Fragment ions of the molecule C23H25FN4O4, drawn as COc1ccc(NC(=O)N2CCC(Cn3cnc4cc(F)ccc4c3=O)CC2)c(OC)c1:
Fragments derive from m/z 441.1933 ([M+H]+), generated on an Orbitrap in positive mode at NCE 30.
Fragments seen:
# large, above 30% of base peak
288.115
# medium, 5-30%
98.096 165.046 262.135
# small, below 5%
82.065 124.076 177.046 195.057
